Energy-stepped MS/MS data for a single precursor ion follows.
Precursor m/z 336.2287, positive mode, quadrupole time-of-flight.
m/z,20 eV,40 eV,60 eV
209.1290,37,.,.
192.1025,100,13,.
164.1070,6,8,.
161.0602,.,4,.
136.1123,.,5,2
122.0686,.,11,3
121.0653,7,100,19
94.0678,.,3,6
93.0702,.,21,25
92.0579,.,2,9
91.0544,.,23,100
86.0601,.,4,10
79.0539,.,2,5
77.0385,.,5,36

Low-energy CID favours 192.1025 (C11H14NO2+), whereas high-energy CID favours 91.0544 (C7H7+).
How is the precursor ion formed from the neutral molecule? [M+H]+. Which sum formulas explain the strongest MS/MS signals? 209.1290 C11H17N2O2+; 192.1025 C11H14NO2+; 121.0653 C8H9O+; 93.0702 C7H9+; 91.0544 C7H7+; 77.0385 C6H5+. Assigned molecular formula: C18H29N3O3. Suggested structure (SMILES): CCC(NC(=O)NCc1cccc(OCC(=O)N(C)C)c1)C(C)C.
